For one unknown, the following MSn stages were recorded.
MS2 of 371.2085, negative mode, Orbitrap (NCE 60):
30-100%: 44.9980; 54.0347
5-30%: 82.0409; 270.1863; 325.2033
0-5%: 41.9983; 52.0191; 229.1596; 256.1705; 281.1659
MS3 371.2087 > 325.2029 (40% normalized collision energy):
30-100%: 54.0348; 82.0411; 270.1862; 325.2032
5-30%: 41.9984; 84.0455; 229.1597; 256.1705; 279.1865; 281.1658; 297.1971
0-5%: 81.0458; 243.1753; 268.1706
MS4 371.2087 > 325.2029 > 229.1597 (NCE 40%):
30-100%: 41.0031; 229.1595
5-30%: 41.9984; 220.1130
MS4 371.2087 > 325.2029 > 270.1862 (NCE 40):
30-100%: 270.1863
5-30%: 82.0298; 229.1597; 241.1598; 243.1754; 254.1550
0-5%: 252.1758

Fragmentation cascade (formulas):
C20H27N4O3- -(CH2O2)-> C19H25N4O- -(C3H4N4)-> C16H21O-
{"adduct": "[M+HCOO]-", "formula": "C19H26N4O", "smiles": "Cn1nncc1CNC(=O)c1ccc2c(c1)C(C)(C)CCC2(C)C"}
